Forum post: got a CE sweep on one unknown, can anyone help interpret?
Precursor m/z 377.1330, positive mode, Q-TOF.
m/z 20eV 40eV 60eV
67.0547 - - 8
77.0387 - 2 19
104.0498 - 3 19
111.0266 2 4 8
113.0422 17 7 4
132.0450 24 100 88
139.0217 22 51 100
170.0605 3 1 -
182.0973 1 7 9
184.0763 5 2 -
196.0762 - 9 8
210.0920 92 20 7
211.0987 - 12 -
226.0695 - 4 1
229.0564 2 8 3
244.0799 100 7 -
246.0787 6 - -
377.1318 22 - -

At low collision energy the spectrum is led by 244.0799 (C14H14NOS+); at high energy, 139.0217 (C7H7OS+) takes over.
{"adduct": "[M+H]+", "fragments": "244.0799 C14H14NOS+, 211.0987 C14H13NO+, 210.0920 C14H12NO+, 139.0217 C7H7OS+, 132.0450 C8H6NO+, 113.0422 C6H9S+, 104.0498 C7H6N+, 77.0387 C6H5+", "formula": "C22H20N2O2S", "smiles": "Cc1cc(C(=O)Nc2ccccc2COc2ccc(CC#N)cc2)sc1C"}
